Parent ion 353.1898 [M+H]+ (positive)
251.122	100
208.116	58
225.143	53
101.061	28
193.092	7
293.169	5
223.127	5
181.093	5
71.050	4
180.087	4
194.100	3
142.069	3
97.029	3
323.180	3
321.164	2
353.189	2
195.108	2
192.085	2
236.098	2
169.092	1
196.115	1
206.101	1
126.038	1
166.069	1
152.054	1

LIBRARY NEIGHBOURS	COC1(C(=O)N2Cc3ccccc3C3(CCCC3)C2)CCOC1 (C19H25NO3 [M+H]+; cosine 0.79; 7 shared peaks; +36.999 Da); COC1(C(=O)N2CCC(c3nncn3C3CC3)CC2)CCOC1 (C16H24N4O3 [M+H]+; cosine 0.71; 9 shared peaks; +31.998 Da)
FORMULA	C18H28N2O3S
FRAGMENTS	251.122 C13H19N2OS+; 225.143 C12H21N2S+; 208.116 C12H18NS+; 193.092 C11H15NS+; 101.061 C5H9O2+
GROUPS	amide, methoxy, piperidine, thiazole
NAME	4-(4-tert-butyl-1,3-thiazol-2-yl)-1-(3-methoxyoxolane-3-carbonyl)piperidine
SMILES	COC1(C(=O)N2CCC(c3nc(C(C)(C)C)cs3)CC2)CCOC1
INSTRUMENT	Bruker timsTOF Pro 2
COLLISION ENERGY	40 eV
CCS	177.2
